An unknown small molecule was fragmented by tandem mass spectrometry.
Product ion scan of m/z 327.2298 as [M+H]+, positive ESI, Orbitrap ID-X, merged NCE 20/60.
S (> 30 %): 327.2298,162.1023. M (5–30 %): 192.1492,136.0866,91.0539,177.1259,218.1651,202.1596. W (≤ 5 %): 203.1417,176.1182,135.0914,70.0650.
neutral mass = 326.2219
fragments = 192.1492 C11H18N3+; 162.1023 C9H12N3+; 136.0866 C7H10N3+
formula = C18H26N6
rdbe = 9
groups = piperazine; pyrimidine
smiles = Cc1nc(N2CCN(c3ncncc3C)CC2)cc(C(C)(C)C)n1
name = 4-tert-butyl-2-methyl-6-[4-(5-methylpyrimidin-4-yl)piperazin-1-yl]pyrimidine
